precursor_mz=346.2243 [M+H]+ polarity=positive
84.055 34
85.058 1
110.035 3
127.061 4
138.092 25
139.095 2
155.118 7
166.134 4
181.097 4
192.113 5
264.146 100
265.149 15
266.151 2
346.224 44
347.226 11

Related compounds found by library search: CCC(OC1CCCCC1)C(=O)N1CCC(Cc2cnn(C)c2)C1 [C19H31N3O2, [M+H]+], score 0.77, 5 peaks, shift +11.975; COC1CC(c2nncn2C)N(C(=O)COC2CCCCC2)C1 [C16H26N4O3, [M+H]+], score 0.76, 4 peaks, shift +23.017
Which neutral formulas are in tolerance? C18H27N5O2 (+1.6 ppm), C13H27F4N5O (+5.4 ppm), C18H32FNO2S (+9.4 ppm); 19 CHNOPSFCl formulas within 10 ppm
Molecular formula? C18H27N5O2
Which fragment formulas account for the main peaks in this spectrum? 264.146 C12H18N5O2+, 192.113 C10H14N3O+, 155.118 C8H15N2O+, 138.092 C8H12NO+, 84.055 C3H6N3+
What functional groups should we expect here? urea, pyrazole
Predicted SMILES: Cc1noc(C)c1CC(C)NC(=O)Nc1ccnn1C1CCCCC1
Which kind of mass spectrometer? Bruker timsTOF Pro 2
Collision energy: 20 eV
CCS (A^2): 180.2
